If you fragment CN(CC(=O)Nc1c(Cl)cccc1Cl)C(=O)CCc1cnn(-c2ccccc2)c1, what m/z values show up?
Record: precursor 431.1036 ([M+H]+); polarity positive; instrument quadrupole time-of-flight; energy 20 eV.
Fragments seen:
small peaks: 431.1037 [C21H21Cl2N4O2+]
mid-size peaks: 242.1294 [C14H16N3O+] / 157.0770
big peaks: 270.1243 [C15H16N3O2+] / 199.0873 [C12H11N2O+]
